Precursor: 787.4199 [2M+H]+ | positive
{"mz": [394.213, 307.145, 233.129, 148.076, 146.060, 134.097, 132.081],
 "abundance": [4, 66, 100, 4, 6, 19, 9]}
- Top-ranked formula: C23H27N3O3
- Major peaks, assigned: 307.145 C19H19N2O2+; 233.129 C13H17N2O2+; 146.060 C9H8NO+; 134.097 C9H12N+; 132.081 C9H10N+
- What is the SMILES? Cc1ccc(C(=O)N2CCOCC2)cc1NCC(=O)N1CCCc2ccccc21
- MS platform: Bruker timsTOF Pro 2
- Collision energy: 60 eV
- Collision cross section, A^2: 277.4
